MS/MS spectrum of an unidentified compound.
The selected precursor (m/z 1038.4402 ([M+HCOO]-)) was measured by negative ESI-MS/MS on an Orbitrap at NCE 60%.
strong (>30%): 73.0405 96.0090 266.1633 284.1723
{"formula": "C43H67N11O12S2", "name": "Atosiban", "smiles": "CCOc1ccc(CC2NC(=O)CCSSCC(C(=O)N3CCCC3C(=O)NC(CCCN)C(=O)NCC(N)=O)NC(=O)C(CC(N)=O)NC(=O)C(C(C)O)NC(=O)C(C(C)CC)NC2=O)cc1", "reported_from": "Taiwanofungus camphoratus"}
